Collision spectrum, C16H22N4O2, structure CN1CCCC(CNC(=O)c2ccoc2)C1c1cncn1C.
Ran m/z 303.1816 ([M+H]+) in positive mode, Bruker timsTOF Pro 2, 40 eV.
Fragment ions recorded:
83.0608 = 0.18 (C4H7N2+)
94.0650 = 0.06 (C6H8N+)
95.0132 = 0.45 (C5H3O2+)
95.0630 = 0.18
96.0813 = 0.02 (C6H10N+)
108.0811 = 0.03 (C7H10N+)
110.0968 = 1.00 (C7H12N+)
120.0812 = 0.03 (C8H10N+)
133.0767 = 0.03 (C8H9N2+)
135.0926 = 0.12 (C8H11N2+)
147.0918 = 0.03 (C9H11N2+)
148.0990 = 0.02 (C9H12N2+)
149.1080 = 0.07 (C9H13N2+)
161.1082 = 0.17 (C10H13N2+)
180.1497 = 0.04 (C10H18N3+)
272.1409 = 0.06 (C15H18N3O2+)
CCS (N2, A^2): 173.0
